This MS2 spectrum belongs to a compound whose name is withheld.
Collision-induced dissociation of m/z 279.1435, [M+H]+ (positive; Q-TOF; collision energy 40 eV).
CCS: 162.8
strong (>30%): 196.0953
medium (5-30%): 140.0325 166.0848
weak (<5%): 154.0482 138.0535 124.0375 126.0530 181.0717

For [M+H]+ the neutral molecule weighs 279.1435 - 1.0073 = 278.1362.
formula_candidates=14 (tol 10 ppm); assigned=C11H17F3N4O; error=+2.8 ppm; rdbe=4
How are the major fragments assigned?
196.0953 C8H13F3NO+, loss of C3H5N3
166.0848 C7H11F3N+, loss of C4H7N3O
154.0482 C5H7F3NO+, loss of C6H11N3
140.0325 C4H5F3NO+, loss of C7H13N3
138.0535 C5H7F3N+, loss of C6H11N3O
124.0375 C4H5F3N+, loss of C7H13N3O
Structural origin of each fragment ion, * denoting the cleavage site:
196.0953 *CN1CC(C(F)(F)F)OC(C)(C)C1
Identity: 2,2-dimethyl-4-[(4-methyl-4H-1,2,4-triazol-3-yl)methyl]-6-(trifluoromethyl)morpholine, C11H17F3N4O, structure CC1(C)CN(Cc2nncn2C)CC(C(F)(F)F)O1.
Isomers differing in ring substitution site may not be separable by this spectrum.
